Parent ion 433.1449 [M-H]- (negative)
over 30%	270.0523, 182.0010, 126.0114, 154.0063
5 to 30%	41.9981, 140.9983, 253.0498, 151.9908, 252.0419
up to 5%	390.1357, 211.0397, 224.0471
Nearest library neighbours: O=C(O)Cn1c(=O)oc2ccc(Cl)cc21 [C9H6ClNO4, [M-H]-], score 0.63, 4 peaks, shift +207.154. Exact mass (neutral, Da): 434.1521. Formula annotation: C21H24ClFN4O3. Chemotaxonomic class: Benzenoids > Benzene and substituted derivatives > N-phenylureas. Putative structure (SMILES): CC1CN(Cc2ccc(F)cc2)CCN1C(=O)COc1ccc(Cl)cc1NC(N)=O. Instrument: Orbitrap ID-X, MSn scans merged into one pseudo-MS2. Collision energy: stepped or merged NCE 20/30/40/60.
